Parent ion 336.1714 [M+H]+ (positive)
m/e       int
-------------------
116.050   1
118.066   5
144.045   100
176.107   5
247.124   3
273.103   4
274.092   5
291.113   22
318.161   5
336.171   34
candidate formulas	C17H22FN3O3 (-1.2 ppm), C20H21N3O2 (+2.2 ppm), C15H21F4N3O (+6.1 ppm); 37 CHNOPSFCl formulas within 10 ppm
formula	C20H21N3O2
name	N-{2-[3-(dimethylcarbamoyl)phenyl]ethyl}indolizine-2-carboxamide
smiles	CN(C)C(=O)c1cccc(CCNC(=O)c2cc3ccccn3c2)c1
instrument	Bruker timsTOF Pro 2
collision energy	20 eV
ccs	178.0
